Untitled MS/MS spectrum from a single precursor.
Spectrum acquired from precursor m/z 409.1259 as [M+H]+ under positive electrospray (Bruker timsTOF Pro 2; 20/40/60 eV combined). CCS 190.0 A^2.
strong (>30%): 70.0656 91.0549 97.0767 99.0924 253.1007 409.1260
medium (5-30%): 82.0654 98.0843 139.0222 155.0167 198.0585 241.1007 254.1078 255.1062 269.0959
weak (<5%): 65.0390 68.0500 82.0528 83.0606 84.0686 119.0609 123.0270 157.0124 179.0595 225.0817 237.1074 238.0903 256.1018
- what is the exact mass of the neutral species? 408.1177
- Formula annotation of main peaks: 253.1007 C12H17N2O2S+; 99.0924 C5H11N2+; 97.0767 C5H9N2+; 91.0549 C7H7+; 70.0656 C4H8N+
- What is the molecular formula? C19H24N2O4S2
- double_bond_equivalents: 9
- Substructures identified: sulfonamide, benzene ring, piperazine
- Can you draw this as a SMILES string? c1(C)ccc(S(=O)(=O)N2CCN(S(=O)(=O)c3ccc(C)cc3)CC2C)cc1
